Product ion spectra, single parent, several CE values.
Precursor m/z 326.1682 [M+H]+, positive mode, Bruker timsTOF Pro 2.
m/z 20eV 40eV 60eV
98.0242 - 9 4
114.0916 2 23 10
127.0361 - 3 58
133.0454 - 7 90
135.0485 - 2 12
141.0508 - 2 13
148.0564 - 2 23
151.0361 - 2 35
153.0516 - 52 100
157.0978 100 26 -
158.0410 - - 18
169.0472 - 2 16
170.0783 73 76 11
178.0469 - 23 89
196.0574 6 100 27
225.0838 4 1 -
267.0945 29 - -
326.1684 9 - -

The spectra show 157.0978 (C7H13N2O2+) as the strongest signal at low energy, with 153.0516 (C9H7F2+) taking its place at high energy.
- Anyone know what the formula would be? C16H21F2N3O2
- Deduced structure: c1cc(F)c2c(c1F)CCN(C(=O)NCCC(=O)NCCC)C2
